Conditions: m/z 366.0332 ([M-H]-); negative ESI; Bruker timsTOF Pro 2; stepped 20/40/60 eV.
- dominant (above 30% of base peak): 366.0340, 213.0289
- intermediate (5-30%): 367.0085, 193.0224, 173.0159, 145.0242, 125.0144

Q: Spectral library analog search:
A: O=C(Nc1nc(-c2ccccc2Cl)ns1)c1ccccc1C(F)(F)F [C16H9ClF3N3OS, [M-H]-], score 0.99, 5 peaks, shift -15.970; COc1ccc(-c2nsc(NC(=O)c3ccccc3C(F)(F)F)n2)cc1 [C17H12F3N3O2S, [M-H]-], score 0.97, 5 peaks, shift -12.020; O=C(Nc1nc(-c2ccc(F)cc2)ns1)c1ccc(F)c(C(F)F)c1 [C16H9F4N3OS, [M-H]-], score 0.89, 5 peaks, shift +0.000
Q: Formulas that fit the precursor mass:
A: C16H9F4N3OS (+0.6 ppm), C22H10NO3P (+1.8 ppm), C13H17Cl2FN3O2P (-4.0 ppm); 146 CHNOPSFCl formulas within 10 ppm
Q: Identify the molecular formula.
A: C16H9F4N3OS
Q: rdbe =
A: 12
Q: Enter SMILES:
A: O=C(Nc1nc(-c2ccc(F)cc2)ns1)c1ccccc1C(F)(F)F
